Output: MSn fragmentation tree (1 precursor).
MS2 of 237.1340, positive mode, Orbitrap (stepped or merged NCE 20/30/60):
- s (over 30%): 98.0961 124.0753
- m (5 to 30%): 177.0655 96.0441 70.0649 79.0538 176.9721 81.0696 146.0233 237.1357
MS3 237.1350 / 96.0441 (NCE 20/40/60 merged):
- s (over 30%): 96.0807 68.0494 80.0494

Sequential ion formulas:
C11H17N4O2+, minus C6H11N3O gives C5H6NO+
What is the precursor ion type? [M+H-H2O]+. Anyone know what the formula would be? C11H18N4O3. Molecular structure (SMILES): Cc1nc(CNC(=O)N2CCCC(C)(O)C2)no1.
